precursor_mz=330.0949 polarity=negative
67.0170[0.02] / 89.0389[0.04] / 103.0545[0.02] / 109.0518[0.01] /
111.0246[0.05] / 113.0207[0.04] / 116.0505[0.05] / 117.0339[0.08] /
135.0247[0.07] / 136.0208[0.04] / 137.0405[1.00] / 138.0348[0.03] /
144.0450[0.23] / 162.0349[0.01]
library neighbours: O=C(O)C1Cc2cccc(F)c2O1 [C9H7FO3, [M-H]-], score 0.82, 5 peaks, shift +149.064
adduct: [M-H]-
neutral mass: 331.1020
formula: C18H15F2NO3
fragments: 144.0450 C9H6NO-; 137.0405 C8H6FO-; 135.0247 C8H4FO-; 117.0339 C8H5O-; 111.0246 C9H3-
groups: carboxylic acid; amide; benzene ring; aryl fluoride
smiles: O=C(O)CC(NC(=O)C1Cc2ccccc21)c1ccc(F)cc1F
instrument: Bruker timsTOF Pro 2
collision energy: 60 eV
ccs: 188.4
